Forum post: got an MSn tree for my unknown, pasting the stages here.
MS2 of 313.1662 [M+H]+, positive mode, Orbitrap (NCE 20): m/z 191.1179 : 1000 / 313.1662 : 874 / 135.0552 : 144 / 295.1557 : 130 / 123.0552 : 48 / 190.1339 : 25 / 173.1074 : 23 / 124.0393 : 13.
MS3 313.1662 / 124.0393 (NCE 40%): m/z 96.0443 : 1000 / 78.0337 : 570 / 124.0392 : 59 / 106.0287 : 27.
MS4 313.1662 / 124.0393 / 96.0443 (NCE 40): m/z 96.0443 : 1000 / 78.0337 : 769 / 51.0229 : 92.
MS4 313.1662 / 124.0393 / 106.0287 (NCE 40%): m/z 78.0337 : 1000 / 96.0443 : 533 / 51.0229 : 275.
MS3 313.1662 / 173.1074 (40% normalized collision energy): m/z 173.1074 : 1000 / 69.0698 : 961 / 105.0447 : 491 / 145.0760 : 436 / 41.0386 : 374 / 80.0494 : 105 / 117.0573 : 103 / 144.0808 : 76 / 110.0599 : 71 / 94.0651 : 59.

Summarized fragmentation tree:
C17H21N4O2+, minus C6H8N2O2 gives C11H13N2+
Q: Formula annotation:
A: C17H20N4O2
Q: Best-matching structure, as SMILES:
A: c1(C(=O)NCCCCCNC(=O)c2ccccn2)ccccn1
Q: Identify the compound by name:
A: N,N'-pentane-1,5-diyldipyridine-2-carboxamide
